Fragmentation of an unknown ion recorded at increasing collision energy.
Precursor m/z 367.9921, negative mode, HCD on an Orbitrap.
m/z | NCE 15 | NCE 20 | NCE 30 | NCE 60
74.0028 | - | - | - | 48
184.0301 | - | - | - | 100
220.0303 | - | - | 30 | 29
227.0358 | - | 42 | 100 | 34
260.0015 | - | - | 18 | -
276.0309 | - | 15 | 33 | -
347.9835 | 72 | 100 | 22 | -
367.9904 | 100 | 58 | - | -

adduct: [M-H]-
fragments: 347.9835 C14H5Cl2FN5O-, 276.0309 C14H3FN5O-
formula: C14H7Cl2F2N5O
smiles: O=c1c(Cl)c(Cl)cnn1-c1cc(Nc2c(F)cccc2F)ncn1
